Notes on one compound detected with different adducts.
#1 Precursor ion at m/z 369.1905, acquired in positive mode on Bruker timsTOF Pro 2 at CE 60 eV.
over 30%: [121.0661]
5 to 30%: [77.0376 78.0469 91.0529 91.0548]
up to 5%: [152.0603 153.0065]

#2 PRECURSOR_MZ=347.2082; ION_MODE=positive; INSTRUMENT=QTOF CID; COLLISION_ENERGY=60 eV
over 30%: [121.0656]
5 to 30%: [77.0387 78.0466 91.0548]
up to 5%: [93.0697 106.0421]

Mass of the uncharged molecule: 346.2013 from 369.1905 as [M+Na]+; 346.2009 from 347.2082 as [M+H]+.
- Which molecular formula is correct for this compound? C18H26N4O3
- Major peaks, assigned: from the [M+H]+ precursor, 121.0656 C8H9O+, 91.0548 C7H7+, 78.0466 C6H6+, 77.0387 C6H5+
- Annotated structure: COc1ccc(CN(C)C(=O)NCCCc2nc(C(C)C)no2)cc1
- What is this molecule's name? 1-[(4-methoxyphenyl)methyl]-1-methyl-3-{3-[3-(propan-2-yl)-1,2,4-oxadiazol-5-yl]propyl}urea
